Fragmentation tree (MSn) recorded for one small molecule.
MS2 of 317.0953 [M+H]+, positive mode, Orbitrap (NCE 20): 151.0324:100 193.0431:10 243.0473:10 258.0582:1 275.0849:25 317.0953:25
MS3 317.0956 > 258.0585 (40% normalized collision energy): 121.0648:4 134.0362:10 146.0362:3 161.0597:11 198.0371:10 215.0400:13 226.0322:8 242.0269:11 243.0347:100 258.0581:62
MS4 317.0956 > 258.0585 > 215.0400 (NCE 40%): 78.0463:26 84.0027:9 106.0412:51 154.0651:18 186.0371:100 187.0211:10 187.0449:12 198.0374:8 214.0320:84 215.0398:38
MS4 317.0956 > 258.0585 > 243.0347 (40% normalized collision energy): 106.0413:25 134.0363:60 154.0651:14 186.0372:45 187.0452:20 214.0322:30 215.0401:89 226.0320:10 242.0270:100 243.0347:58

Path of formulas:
C16H17N2O3S+ -(C2H5NO)-> C14H12NO2S+ -(C2H3O)-> C12H9NOS+
C16H17N2O3S+ -(C2H5NO)-> C14H12NO2S+ -(CH3)-> C13H9NO2S+
{"formula": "C16H16N2O3S", "smiles": "COc1ccc(C2CC(c3ccsc3)=NN2C(C)=O)cc1O"}
